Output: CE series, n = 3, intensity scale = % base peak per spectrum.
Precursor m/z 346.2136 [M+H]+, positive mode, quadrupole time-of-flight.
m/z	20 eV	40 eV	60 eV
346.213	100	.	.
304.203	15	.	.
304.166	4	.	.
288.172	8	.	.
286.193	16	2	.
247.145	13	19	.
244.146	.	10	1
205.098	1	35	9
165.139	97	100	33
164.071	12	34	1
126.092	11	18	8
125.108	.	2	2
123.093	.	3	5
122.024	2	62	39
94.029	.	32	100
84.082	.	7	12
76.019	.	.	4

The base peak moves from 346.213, C19H28N3O3+, at the lowest energy to 94.029, C5H4NO+, at the highest.
Q: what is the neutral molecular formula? C19H27N3O3. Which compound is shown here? N-cyclopropyl-N-({1-[5-(propan-2-yloxy)pyridine-3-carbonyl]pyrrolidin-2-yl}methyl)acetamide. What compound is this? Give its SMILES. CC(=O)N(CC1CCCN1C(=O)c1cncc(OC(C)C)c1)C1CC1.
